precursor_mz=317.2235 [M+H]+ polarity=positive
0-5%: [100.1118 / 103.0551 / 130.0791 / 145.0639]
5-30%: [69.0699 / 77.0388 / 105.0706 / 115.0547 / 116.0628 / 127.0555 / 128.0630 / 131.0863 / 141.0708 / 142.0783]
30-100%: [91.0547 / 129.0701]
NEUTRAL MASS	316.2151
FORMULA	C19H28N2O2
SMILES	CN(CC1CCC1)C(=O)NCC1(c2ccccc2)CCOCC1
INSTRUMENT	Bruker timsTOF Pro 2
COLLISION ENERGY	60 eV
CCS	176.9
